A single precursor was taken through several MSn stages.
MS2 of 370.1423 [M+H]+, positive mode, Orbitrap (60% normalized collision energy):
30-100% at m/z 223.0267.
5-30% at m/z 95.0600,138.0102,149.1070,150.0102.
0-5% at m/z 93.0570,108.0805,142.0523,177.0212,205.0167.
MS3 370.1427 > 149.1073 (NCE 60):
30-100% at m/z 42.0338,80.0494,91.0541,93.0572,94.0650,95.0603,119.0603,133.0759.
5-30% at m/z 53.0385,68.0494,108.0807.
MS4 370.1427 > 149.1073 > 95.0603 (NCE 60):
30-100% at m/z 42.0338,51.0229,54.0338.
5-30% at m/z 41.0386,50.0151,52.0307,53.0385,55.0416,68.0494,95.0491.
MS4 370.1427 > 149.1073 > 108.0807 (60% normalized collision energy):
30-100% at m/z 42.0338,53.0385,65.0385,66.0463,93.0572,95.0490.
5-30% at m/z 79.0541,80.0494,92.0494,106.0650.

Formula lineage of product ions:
C19H21ClN5O+ -(C10H8ClN3O)-> C9H13N2+ -(C4H6)-> C5H7N2+
C19H21ClN5O+ -(C10H8ClN3O)-> C9H13N2+ -(C2H3N)-> C7H10N+
formula: C19H20ClN5O
smiles: Cn1cc(C2CCCCN2C(=O)c2cn(-c3cccc(Cl)c3)cn2)cn1
